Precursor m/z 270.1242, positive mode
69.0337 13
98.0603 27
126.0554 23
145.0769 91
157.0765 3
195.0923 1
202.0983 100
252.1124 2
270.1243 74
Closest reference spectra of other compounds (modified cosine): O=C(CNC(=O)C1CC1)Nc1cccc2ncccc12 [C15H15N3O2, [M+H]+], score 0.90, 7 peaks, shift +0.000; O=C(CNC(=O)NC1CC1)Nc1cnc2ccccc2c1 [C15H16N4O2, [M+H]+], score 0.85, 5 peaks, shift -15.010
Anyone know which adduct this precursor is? [M+H]+
Neutral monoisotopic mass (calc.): 269.1164
Candidate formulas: C10H18F3N3S (-1.6 ppm), C15H15N3O2 (+1.8 ppm), C13H20NO3P (-4.3 ppm), C10H16ClN7 (+5.0 ppm), C8H20FN5S2 (+9.3 ppm); 19 CHNOPSFCl formulas within 10 ppm
Suggest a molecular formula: C15H15N3O2
The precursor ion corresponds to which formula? C15H16N3O2+
Suggested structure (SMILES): O=C(CNC(=O)C1CC1)Nc1cnc2ccccc2c1
MS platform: Bruker timsTOF Pro 2
Collision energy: 20 eV
Collision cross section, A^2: 164.7
